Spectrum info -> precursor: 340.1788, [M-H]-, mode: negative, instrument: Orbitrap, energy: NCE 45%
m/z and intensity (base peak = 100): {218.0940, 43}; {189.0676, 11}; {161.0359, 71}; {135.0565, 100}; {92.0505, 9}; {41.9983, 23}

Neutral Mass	341.1852
Fragments	218.0940 C11H12N3O2-, 189.0676 C10H9N2O2-, 161.0359 C8H5N2O2-, 135.0565 C7H7N2O-, 41.9983 CNO-
Formula	C18H23N5O2
Groups	amide, tertiary amine, benzene ring, imidazole
Smiles	NC(=O)c1ccc(NC(=O)C(C)N2CCc3c(ncn3CC)C2)cc1
